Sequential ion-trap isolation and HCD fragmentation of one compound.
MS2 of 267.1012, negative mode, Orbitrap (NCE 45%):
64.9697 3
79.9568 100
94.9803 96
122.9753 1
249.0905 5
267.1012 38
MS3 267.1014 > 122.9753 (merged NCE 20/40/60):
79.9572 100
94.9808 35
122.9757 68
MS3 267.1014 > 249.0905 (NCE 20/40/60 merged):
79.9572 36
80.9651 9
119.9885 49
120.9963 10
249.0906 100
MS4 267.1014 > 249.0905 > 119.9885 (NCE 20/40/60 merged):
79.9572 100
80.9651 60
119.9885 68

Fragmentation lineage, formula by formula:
C9H19N2O5S- -(C7H16N2O)-> C2H3O4S-
C9H19N2O5S- -(H2O)-> C9H17N2O4S- -(C6H13N2O)-> C3H4O3S-
Name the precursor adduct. [M-H]-. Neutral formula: C9H20N2O5S. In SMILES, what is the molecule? O=S(=O)(O)CC(O)CN1CCN(CCO)CC1. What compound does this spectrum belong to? HEPPSO.
